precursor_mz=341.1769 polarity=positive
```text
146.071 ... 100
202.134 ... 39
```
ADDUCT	[M+H]+
NEUTRAL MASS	340.1699
FORMULA	C19H21FN4O
FRAGMENTS	202.134 C12H16N3+, 146.071 C8H8N3+
SMILES	CC(C)Cn1c(CCNC(=O)c2ccccc2F)nc2cccnc21
NAME	2-FLUORO-N-{2-[3-(2-METHYLPROPYL)-3H-IMIDAZO[4,5-B]PYRIDIN-2-YL]ETHYL}BENZAMIDE
INSTRUMENT	Orbitrap ID-X
COLLISION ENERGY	NCE 45%
